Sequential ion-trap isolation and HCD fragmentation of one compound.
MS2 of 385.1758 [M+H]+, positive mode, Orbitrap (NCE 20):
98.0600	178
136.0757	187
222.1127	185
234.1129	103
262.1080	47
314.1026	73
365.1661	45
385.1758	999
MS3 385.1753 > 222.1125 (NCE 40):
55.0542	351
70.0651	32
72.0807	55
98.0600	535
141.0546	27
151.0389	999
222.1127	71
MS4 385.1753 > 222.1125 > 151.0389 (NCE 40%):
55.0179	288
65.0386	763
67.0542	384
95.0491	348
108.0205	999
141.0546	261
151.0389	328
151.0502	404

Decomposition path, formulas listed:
C21H25N2O5+ -(C9H9NO2)-> C12H16NO3+ -(C4H9N)-> C8H7O3+
Formula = C21H24N2O5
Smiles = N(C(=O)COc1ccc(C(=O)N2CCCC2)cc1OC)c1ccc(OC)cc1
